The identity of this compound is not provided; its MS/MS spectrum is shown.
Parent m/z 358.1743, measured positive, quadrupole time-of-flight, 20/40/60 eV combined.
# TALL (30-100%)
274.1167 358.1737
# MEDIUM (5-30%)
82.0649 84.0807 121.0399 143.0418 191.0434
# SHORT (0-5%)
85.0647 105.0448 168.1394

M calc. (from [M+H]+): 358.1743 - 1.0073 = 357.1670 Da
Accurate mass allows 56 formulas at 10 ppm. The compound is C17H22F3N3O2 (+1.7 ppm, 7 rings plus double bonds).
Going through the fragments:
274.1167 C12H15F3N3O+, loss of C5H8O
191.0434 C7H6F3N2O+, loss of C10H17NO
143.0418 C6H5F2N2+, loss of C11H18FNO2
121.0399 C6H5N2O+, loss of C11H18F3NO
85.0647 C5H9O+, loss of C12H14F3N3O
84.0807 C5H10N+, loss of C12H13F3N2O2; tetrahydropyridinium (piperidine type)
82.0649 C5H8N+, loss of C12H15F3N2O2
Assigned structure CCC(C)C(=O)N1CCC(N(C(=O)C(F)(F)F)c2cccnc2)CC1; molecular formula C17H22F3N3O2.
